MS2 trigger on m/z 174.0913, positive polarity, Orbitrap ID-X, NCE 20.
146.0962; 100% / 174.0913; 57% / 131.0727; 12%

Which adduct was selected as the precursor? [M+H]+. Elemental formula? C11H11NO. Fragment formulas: 146.0962 C10H12N+; 131.0727 C9H9N+. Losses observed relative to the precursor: CO (carbon monoxide) to 146.0962. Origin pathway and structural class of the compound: Alkaloids > Tryptophan alkaloids > Simple indole alkaloids. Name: 1,7-dimethyl-1H-indole-3-carbaldehyde. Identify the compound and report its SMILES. Cc1cccc2c(C=O)cn(C)c12. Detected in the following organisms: Lyngbya majuscula.
